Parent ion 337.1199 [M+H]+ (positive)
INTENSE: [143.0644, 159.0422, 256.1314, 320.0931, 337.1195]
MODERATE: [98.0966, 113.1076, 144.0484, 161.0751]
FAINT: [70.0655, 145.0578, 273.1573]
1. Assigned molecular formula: C14H19F3N2O2S
2. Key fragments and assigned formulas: 320.0931 C14H17F3NO2S+, 161.0751 C6H13N2OS+, 159.0422 C8H6F3+, 113.1076 C6H13N2+, 98.0966 C6H12N+
3. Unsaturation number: 5
4. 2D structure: CC1CC(N)CCN1S(=O)(=O)Cc1cccc(C(F)(F)F)c1
5. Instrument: Bruker timsTOF Pro 2
6. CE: 20 eV
7. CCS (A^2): 173.1
